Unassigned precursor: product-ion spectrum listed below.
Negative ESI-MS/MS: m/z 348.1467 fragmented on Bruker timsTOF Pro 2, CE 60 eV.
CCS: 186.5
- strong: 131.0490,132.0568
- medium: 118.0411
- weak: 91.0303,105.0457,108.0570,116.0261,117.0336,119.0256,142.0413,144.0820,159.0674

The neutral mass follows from [M-H]- as 348.1467 + 1.0073 = 349.1540 Da.
Elemental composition C19H19N5O2 (+0.3 ppm, RDBE 13), picked from 51 formulas within 10 ppm.
Candidate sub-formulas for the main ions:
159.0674 C8H7N4-, loss of C11H11NO2
132.0568 C7H6N3-, loss of C12H12N2O2
131.0490 C9H7O-, loss of C10H11N5O
118.0411 C6H4N3-, loss of C13H14N2O2
Bond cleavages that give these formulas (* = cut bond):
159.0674 *Nc1cccnc1-n1cccn1
131.0490 *C(=O)c1cc(C)cc(C)c1
It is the C19H19N5O2 compound drawn as Cc1cc(C)cc(C(=O)NCC(=O)Nc2cccnc2-n2cccn2)c1.
